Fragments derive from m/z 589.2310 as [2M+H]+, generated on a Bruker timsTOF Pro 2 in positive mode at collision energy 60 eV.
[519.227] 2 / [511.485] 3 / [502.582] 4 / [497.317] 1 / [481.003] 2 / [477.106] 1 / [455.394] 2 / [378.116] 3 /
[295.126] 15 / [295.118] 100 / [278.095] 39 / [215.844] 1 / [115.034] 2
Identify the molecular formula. C16H14N4O2
Elemental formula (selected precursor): C32H29N8O4+
What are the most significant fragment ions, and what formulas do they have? 295.118 C16H15N4O2+
